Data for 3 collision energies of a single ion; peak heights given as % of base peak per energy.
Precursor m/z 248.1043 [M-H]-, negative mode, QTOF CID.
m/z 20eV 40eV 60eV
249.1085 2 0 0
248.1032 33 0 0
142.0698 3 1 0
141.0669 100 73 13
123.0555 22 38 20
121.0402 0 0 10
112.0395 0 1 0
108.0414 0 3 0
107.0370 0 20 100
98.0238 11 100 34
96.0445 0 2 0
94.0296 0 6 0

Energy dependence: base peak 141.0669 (C6H9N2O2-) at low CE -> 107.0370 (C6H5NO-) at high CE.
1. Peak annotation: 141.0669 C6H9N2O2-; 123.0555 C6H7N2O-; 121.0402 C6H5N2O-; 107.0370 C6H5NO-; 98.0238 C4H4NO2-
2. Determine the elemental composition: C12H15N3O3
3. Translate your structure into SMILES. O=C1CC(C(=O)NCc2ncccc2O)CN1C
